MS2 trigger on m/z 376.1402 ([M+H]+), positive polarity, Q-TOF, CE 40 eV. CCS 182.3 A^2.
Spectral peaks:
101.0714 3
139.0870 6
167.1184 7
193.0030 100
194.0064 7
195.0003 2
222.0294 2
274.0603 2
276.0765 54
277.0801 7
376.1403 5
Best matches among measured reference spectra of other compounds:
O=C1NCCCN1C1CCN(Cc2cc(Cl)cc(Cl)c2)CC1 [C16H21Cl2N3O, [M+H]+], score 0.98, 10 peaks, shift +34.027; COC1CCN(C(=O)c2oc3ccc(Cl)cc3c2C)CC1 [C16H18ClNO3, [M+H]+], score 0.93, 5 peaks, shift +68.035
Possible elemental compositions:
C17H21ClF3N3O (+1.1 ppm), C15H26ClN5S2 (+3.0 ppm), C18H24F3NS2 (+7.2 ppm), C12H26FN3O5S2 (+8.4 ppm); 97 CHNOPSFCl formulas within 10 ppm
What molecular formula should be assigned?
C17H21ClF3N3O
Identity:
1-(1-{[4-chloro-3-(trifluoromethyl)phenyl]methyl}piperidin-4-yl)-1,3-diazinan-2-one
Structural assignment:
O=C1NCCCN1C1CCN(Cc2ccc(Cl)c(C(F)(F)F)c2)CC1
